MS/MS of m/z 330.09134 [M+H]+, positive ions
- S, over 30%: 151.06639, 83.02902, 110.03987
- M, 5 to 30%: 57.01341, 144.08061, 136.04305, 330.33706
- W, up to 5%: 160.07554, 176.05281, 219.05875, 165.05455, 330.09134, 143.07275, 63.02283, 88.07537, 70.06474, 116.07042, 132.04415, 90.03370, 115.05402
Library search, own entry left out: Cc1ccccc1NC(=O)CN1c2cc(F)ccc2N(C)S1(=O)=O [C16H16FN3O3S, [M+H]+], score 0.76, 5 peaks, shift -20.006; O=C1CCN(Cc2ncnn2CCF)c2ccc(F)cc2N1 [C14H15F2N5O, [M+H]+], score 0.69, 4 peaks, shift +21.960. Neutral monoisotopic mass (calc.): 329.0846. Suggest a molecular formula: C13H16FN3O4S. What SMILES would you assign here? CN1c2ccc(F)cc2N(CC(=O)N2CCOCC2)S1(=O)=O. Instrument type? Orbitrap ID-X, MSn scans merged into one pseudo-MS2. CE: stepped or merged NCE 20/30/40/60.
